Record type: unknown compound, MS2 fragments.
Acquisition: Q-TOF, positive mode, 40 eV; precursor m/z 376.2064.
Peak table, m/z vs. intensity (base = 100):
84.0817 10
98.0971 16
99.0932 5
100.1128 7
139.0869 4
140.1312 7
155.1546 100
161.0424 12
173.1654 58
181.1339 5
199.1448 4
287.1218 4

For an [M+H]+ ion, the uncharged species has mass 376.2064 - 1.0073 = 375.1991 Da.
formula_candidates=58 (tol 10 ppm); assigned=C20H29N3O2S; error=+2.9 ppm; rdbe=8
Annotated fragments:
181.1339 C10H17N2O+, loss of C10H13NOS
173.1654 C9H21N2O+, loss of C11H9NOS
161.0424 C10H9S+, loss of C10H21N3O2
155.1546 C9H19N2+, loss of C11H11NO2S
140.1312 C8H16N2+, loss of C12H14NO2S
100.1128 C6H14N+, loss of C14H16N2O2S
99.0932 C5H11N2+, loss of C15H19NO2S
98.0971 C6H12N+, loss of C14H18N2O2S
84.0817 C5H10N+, loss of C15H20N2O2S
Q: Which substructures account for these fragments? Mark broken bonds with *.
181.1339 *C(=O)N1CCN(CC(*)(C)C)C(C)C1
173.1654 *N1CCN(CC(C)(C)O)C(C)C1
161.0424 *CCc1csc2ccccc12
155.1546 *N1CCN(CC(*)(C)C)C(C)C1
Everything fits CC1CN(C(=O)NCCc2csc3ccccc23)CCN1CC(C)(C)O, a C20H29N3O2S molecule.
